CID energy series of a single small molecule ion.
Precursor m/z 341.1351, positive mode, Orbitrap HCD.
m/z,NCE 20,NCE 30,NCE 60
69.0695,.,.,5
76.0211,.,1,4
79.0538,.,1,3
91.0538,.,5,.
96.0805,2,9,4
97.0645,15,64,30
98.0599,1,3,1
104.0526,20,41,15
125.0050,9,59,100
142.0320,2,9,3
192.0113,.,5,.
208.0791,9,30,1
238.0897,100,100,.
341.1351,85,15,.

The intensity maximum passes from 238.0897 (C12H16NO2S+) at low energy to 125.0050 (C6H5OS+) at high energy.
{"adduct": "[M+H]+", "fragments": "238.0897 C12H16NO2S+, 208.0791 C11H14NOS+, 125.0050 C6H5OS+, 104.0526 C4H10NS+, 97.0645 C6H9O+", "formula": "C16H24N2O2S2", "smiles": "Cc1csc(C(=O)NCC2(N3CCSCC3)CCOCC2)c1"}
